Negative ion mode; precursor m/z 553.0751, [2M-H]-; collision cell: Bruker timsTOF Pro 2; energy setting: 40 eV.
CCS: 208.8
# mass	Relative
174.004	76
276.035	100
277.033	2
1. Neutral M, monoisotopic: 277.0420
2. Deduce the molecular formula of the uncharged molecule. C10H12FNO5S
3. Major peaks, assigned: 276.035 C10H11FNO5S-
